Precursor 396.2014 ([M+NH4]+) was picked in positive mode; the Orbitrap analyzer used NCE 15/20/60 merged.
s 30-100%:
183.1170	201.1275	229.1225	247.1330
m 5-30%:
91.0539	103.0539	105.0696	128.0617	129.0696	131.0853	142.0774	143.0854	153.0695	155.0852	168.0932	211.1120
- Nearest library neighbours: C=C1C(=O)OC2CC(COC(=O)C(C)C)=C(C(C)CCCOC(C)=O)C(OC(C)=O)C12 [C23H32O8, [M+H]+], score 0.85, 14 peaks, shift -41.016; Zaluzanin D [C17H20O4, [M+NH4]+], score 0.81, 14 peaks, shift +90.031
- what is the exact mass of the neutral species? 378.1679
- Composition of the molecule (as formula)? C20H26O7
- Any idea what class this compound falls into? Lipids and lipid-like molecules > Prenol lipids > Terpene lactones
- SMILES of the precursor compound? C=C(C(=O)OC1CC(C)=CCCC(CO)=CC2OC(=O)C(=C)C21)C(O)CO
- Which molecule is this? cnicin
- Natural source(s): Centaurea maculosa, Centaurea affinis, Rhaponticum australe and 33 more
